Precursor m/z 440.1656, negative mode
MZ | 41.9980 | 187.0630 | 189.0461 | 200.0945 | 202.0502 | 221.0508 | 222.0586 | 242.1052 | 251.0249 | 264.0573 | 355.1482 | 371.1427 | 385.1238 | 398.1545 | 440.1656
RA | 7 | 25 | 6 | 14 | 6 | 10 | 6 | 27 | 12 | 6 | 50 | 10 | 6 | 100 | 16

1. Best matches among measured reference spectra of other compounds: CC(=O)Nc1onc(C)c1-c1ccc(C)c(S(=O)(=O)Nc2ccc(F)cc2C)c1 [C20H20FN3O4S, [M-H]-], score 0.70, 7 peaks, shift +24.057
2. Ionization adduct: [M-H]-
3. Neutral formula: C23H27N3O4S
4. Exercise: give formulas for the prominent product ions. 398.1545 C21H24N3O3S-, 371.1427 C20H23N2O3S-, 355.1482 C20H23N2O2S-, 242.1052 C14H14N2O2-, 222.0586 C11H12NO2S-, 221.0508 C11H11NO2S-, 41.9980 CNO-
5. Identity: N-(3-ETHYL-4-{4-METHYL-3-[(2,4,6-TRIMETHYLPHENYL)SULFAMOYL]PHENYL}-1,2-OXAZOL-5-YL)ACETAMIDE
6. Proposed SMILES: CCc1noc(NC(C)=O)c1-c1ccc(C)c(S(=O)(=O)Nc2c(C)cc(C)cc2C)c1
7. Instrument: Orbitrap ID-X
8. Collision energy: NCE 30
